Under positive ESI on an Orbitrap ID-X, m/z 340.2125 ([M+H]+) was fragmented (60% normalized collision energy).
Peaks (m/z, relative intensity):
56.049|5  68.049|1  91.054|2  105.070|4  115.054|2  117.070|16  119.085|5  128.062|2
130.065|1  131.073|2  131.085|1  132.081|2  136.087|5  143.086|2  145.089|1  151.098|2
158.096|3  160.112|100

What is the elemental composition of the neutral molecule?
C19H25N5O
Structure, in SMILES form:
Cc1nc2n(n1)CCCC2NC(=O)C(C)N1CCc2ccccc2C1
